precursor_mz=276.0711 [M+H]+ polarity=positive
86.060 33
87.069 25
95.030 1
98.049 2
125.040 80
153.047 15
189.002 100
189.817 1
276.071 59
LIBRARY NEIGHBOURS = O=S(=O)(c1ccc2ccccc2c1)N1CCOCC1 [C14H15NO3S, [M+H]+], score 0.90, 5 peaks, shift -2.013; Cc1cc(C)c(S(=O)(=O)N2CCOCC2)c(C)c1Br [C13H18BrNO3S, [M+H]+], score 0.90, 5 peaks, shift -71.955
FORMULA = C11H14FNO4S
FRAGMENTS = 189.002 C7H6FO3S+, 125.040 C7H6FO+, 86.060 C4H8NO+
SMILES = COc1cc(S(=O)(=O)N2CCOCC2)ccc1F
INSTRUMENT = Bruker timsTOF Pro 2
COLLISION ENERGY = 20 eV
CCS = 155.2
